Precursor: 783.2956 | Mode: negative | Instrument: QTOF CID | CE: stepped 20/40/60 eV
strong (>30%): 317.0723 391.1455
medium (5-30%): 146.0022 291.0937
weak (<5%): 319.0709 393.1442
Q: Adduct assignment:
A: [2M-H]-
Q: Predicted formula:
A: C18H24N4O4S
Q: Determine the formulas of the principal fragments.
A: 146.0022 C3H4N3O2S-
Q: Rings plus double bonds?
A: 9
Q: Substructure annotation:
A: sulfonamide; carbamate; benzene ring; pyrazole
Q: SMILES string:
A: CC(C)(C)OC(=O)NCc1ccc2c(c1)CCC2NS(=O)(=O)c1cn[nH]c1
